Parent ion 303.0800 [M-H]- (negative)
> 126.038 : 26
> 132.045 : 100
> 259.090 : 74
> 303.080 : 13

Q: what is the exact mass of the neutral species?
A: 304.0882
Q: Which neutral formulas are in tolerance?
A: C9H17N6O2PS (+0.5 ppm), C15H16N2O3S (-2.9 ppm), C12H14F6O2 (-8.3 ppm); 60 CHNOPSFCl formulas within 10 ppm
Q: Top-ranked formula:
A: C15H16N2O3S
Q: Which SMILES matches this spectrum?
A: CC(C)c1ncc(C(=O)Nc2ccc(CC(=O)O)cc2)s1
Q: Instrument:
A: Bruker timsTOF Pro 2
Q: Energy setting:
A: 20 eV
Q: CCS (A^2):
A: 187.7
